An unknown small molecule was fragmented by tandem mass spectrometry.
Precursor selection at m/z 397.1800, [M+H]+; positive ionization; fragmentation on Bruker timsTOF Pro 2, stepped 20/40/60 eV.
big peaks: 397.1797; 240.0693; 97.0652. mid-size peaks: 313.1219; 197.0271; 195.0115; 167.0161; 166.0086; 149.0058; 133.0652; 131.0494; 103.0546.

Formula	C19H28N2O5S
Groups	amide, sulfonamide, benzene ring, morpholine
Smiles	Cc1cc(C(=O)N2CCOC3(CCCOC3)C2)cc(S(=O)(=O)N(C)C)c1C
